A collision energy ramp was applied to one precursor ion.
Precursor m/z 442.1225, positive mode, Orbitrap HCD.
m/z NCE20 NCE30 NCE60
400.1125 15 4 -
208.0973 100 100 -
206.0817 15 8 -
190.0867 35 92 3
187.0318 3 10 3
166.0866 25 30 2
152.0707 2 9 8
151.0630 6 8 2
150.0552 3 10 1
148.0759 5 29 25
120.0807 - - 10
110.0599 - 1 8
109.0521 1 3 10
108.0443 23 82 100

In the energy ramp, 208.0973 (C11H14NO3+) starts as the base peak and 108.0443 (C6H6NO+) ends as it.
What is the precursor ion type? [M+H]+. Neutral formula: C19H18F3N3O6. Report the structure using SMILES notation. OC(C)(COc1ccc(NC(C)=O)cc1)C(=O)Nc1ccc([N+](=O)[O-])c(C(F)(F)F)c1. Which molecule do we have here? Andarine.
